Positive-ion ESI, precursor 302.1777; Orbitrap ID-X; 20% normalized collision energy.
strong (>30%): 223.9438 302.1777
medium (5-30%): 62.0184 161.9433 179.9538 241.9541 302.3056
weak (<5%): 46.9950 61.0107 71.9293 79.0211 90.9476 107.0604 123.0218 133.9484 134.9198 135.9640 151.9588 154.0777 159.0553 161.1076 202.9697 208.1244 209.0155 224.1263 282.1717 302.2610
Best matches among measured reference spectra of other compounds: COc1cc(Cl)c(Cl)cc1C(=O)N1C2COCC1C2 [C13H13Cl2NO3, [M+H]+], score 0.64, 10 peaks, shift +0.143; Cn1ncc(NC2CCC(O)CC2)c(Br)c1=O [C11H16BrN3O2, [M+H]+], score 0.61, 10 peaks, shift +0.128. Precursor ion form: [M+H]+. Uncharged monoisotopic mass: 301.1703. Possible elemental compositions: C16H20FN5 (+0.5 ppm), C12H25F2NO5 (+1.1 ppm), C15H27NO3S (-2.5 ppm), C13H21F2N5O (-3.3 ppm); 6 CHNOPSFCl formulas within 5 ppm. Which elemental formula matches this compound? C16H20FN5. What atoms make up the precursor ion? C16H21FN5+.
